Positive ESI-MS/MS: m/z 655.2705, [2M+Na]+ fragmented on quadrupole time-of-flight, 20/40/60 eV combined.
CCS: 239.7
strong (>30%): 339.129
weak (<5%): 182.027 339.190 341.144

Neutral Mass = 316.1399
Formula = C15H19F3N2O2
Fragments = 339.129 C15H19F3N2NaO2+
